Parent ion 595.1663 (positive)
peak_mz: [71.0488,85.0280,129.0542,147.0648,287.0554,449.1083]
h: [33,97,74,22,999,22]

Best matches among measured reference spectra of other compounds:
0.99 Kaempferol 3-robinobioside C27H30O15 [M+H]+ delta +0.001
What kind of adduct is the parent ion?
[M+H]+
Which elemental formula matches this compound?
C27H30O15
NP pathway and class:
Shikimates and Phenylpropanoids; Flavonoids
What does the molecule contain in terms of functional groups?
phenol; alcohol; glycoside; benzene ring
Best-matching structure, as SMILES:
CC1OC(OC2C(Oc3c(-c4ccc(O)cc4)oc4cc(O)cc(O)c4c3=O)OC(CO)C(O)C2O)C(O)C(O)C1O
Which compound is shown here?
kaempferol 3-neohesperidoside
Reported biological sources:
Ginkgo biloba, Clitoria ternatea, Allium ursinum, Mallotus metcalfianus and 8 more
Which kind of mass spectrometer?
Orbitrap ID-X
CE:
15% (normalized)
